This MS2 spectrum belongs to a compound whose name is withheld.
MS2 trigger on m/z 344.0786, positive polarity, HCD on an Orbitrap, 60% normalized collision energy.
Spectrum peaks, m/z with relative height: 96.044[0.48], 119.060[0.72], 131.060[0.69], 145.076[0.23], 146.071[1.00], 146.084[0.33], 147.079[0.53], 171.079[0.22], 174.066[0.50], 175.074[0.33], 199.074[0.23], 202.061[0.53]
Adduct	[M+H]+
Formula	C17H14ClN3O3
Smiles	Cc1nc2ccccn2c(=O)c1NC(=O)COc1ccc(Cl)cc1
